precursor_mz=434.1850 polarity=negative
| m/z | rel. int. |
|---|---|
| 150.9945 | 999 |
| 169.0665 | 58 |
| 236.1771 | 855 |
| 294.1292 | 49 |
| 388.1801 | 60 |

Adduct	[M+HCOO]-
Formula	C21H28ClN3O2
Fragments	388.1801 C21H27ClN3O2-; 236.1771 C13H22N3O-; 169.0665 C12H9O-; 150.9945 C8H4ClO-
Groups	amide, secondary amine, benzene ring, piperidine, piperazine, aryl chloride
Smiles	CC1CN(C(=O)C2CC23CCNCC3)CCN1C(=O)Cc1cccc(Cl)c1
Instrument	Bruker timsTOF Pro 2
Collision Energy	40 eV
Ccs	203.2
